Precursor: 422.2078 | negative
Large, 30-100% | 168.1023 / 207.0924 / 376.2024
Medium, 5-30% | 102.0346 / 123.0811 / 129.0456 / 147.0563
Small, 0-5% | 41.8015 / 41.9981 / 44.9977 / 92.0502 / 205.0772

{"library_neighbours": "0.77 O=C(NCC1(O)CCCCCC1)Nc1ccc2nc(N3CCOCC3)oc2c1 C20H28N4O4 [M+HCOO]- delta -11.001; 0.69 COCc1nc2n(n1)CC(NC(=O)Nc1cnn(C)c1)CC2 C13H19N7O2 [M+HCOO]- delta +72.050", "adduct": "[M+HCOO]-", "neutral_mass": "377.2103", "formula": "C23H27N3O2", "neutral_losses": "CH2O2 (formic acid from the adduct) to 376.2024", "diagnostic_ions": "41.9981 = cyanate", "smiles": "O=C(NC1CCCCCC1CO)C(c1ccccc1)n1cnc2ccccc21", "instrument": "Orbitrap ID-X", "collision_energy": "NCE 15/20/60 merged"}
